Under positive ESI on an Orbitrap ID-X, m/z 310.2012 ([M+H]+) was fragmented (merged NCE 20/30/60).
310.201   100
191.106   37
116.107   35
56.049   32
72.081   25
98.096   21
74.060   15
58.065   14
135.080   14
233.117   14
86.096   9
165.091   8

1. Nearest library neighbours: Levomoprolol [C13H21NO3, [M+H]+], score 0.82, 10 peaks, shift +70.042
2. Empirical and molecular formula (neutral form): C17H27NO4
3. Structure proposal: CC(=O)Oc1c(C)cc(OCC(O)CNC(C)C)c(C)c1C
4. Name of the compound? Metipranolol
